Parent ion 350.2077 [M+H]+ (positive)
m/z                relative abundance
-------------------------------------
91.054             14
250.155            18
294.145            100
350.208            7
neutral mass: 349.2002
candidate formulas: C18H33ClFNS (-0.6 ppm), C18H27N3O4 (+0.8 ppm), C19H28FN3S (+4.7 ppm); 15 CHNOPSFCl formulas within 5 ppm
formula: C18H27N3O4
fragments: 294.145 C14H20N3O4+, 250.155 C13H20N3O2+, 91.054 C7H7+
smiles: CC(C)(C)OC(=O)N1CCC(NC(=O)OCc2ccccc2)C(N)C1
instrument: Orbitrap ID-X
collision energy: 15% (normalized)
